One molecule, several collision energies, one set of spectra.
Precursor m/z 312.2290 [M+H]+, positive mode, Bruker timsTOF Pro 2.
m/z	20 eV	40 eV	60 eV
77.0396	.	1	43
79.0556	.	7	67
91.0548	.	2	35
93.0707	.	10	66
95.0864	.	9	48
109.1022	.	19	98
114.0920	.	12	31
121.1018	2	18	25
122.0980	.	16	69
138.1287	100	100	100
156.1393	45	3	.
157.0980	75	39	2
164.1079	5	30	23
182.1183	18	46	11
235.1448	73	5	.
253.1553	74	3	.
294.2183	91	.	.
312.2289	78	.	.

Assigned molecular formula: C16H29N3O3. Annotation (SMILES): CCCNC(=O)CCNC(=O)N1CCC2(O)CCCCC2C1.
